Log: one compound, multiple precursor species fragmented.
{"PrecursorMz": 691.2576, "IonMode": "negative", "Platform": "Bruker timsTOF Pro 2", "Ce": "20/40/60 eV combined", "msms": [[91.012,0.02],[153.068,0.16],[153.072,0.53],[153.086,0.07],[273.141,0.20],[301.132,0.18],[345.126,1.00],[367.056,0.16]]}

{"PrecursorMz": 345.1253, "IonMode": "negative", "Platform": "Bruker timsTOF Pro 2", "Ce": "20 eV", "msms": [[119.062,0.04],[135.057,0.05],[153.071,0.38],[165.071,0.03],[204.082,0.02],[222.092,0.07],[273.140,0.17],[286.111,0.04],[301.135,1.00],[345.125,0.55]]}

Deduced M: 346.1324 from 691.2576 as [2M-H]-; 346.1326 from 345.1253 as [M-H]-.
{"formula": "C21H18N2O3", "fragments": "from the [M-H]- precursor, 301.135 C20H17N2O-; 273.140 C19H17N2-; 222.092 C15H12NO-; 153.071 C12H9-; 135.057 C7H7N2O-", "smiles": "CN(Cc1ccccc1-c1ccccc1)C(=O)c1ccc(C(=O)O)cn1"}
